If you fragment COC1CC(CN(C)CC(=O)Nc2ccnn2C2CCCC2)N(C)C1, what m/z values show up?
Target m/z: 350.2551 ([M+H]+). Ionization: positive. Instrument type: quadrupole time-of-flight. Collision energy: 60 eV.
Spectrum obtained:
80.050  10 [C5H6N+] / 81.058  19 [C5H7N+] / 82.066  13 [C5H8N+] / 84.081  11 [C5H10N+] / 85.065  8 [C5H9O+] / 94.066  18 [C6H8N+] / 96.082  72 [C6H10N+] / 100.076  9 [C5H10NO+] / 113.084  6 / 128.108  100 [C7H14NO+]
